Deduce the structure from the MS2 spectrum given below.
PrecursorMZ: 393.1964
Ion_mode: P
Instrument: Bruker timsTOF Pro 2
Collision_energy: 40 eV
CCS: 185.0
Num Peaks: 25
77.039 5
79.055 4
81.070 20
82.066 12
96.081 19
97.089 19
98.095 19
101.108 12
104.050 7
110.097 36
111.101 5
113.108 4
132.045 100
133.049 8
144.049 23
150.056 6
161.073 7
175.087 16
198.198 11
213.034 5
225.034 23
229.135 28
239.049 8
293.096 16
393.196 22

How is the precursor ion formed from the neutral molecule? [M+H]+
So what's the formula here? C19H28N4O3S
Inferred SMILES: CN1CCN(C2CCCCN(S(=O)(=O)Cc3noc4ccccc34)C2)CC1
